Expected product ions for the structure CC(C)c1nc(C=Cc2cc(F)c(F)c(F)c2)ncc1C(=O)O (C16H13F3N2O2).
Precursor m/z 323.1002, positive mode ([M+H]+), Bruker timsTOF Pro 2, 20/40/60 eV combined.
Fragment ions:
W [below 5%]: 263.0790 [C14H10F3N2+] / 67.0544 | M [5-30%]: 94.0652 / 80.0497 / 81.0573 / 96.0809 / 122.0605 | S [above 30% of base peak]: 323.1007 [C16H14F3N2O2+]
